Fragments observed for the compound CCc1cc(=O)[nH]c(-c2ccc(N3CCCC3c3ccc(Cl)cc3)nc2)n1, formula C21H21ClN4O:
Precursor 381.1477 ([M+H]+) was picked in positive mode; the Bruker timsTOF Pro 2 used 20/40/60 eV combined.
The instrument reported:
STRONG (30-100%)	130.0781 [C10H10+] 381.1493 [C21H22ClN4O+]
MEDIUM (5-30%)	115.0548 [C9H7+] 125.0157 [C7H6Cl+] 128.0626 [C10H8+] 129.0704 [C10H9+] 165.0470 [C10H10Cl+] 229.1091 [C12H13N4O+] 241.1089 [C13H13N4O+]
WEAK (0-5%)	127.0548 [C10H7+] 200.0825 [C11H10N3O+] 202.0972 [C11H12N3O+] 217.1091 [C11H13N4O+] 269.1405 [C15H17N4O+]
CCS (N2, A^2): 197.2
